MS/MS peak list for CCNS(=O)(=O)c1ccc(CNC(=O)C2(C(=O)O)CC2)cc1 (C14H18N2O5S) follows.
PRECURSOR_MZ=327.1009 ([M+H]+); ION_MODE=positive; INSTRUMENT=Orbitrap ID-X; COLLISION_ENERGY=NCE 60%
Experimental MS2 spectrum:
mz,intensity
63.9848,6
69.0331,4
89.0381,3
95.0124,3
106.0647,29
107.0486,5
119.0724,11
134.0959,100
